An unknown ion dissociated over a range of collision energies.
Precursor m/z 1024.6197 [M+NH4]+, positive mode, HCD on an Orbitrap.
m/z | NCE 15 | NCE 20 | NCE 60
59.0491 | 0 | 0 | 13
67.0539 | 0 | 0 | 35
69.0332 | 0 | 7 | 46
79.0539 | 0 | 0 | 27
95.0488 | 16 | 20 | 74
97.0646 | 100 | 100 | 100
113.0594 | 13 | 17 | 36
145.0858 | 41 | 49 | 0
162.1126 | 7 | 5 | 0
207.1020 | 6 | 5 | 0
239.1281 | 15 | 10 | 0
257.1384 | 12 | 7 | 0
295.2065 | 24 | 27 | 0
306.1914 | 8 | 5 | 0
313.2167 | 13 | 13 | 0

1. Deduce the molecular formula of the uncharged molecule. C54H86O17
2. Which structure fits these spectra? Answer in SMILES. CC=C(C)C(=O)OC1CC2C(CC=C3CC(OC4CC(OC)C(OC5CC(OC)C(OC6CC(OC)C(OC7CC(OC)C(O)C(C)O7)C(C)O6)C(C)O5)C(C)O4)CCC32C)C2(O)CCC(C(C)=O)C12C
3. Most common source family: Apocynaceae
